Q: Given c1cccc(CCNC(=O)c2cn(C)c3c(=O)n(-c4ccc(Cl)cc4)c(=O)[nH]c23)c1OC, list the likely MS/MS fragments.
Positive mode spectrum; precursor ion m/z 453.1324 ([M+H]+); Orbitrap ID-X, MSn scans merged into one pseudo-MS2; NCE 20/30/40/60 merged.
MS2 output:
53.0021|11 / 67.0177|17 / 77.0385|5 / 94.0286|19 / 95.0603|4 / 105.0698|6 / 121.0395|6 / 135.0801|10 / 139.0057|5 / 149.0344|49 / 167.0451|62 / 223.0742|6 / 233.1286|5 / 302.0329|67 / 320.0433|100 / 453.1327|27
